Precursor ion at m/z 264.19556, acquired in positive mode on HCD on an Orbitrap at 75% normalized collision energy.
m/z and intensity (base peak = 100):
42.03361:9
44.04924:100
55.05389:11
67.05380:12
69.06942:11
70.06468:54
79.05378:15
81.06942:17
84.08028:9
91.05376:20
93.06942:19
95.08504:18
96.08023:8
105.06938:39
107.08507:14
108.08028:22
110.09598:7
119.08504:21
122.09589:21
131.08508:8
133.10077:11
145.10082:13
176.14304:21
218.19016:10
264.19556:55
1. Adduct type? [M+H]+
2. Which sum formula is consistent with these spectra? C16H25NO2
3. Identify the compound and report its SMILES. CC(C)C1C2OC(=O)C1C1CCC3CN(C)C2C31C
4. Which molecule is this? Dendrobine
5. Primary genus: Dendrobium
